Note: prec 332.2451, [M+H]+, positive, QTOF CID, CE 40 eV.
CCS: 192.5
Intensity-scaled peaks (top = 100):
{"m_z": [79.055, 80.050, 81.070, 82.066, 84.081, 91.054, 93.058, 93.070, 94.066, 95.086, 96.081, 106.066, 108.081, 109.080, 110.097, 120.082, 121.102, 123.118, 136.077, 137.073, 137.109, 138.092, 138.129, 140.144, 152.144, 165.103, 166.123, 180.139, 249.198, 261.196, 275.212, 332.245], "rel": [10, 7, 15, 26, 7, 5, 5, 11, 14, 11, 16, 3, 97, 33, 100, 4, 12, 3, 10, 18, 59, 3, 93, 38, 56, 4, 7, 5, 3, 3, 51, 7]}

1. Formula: C18H29N5O
2. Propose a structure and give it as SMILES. O=C(Cn1cc(C2CCNCC2)nn1)N1CCCC2CCCCC21
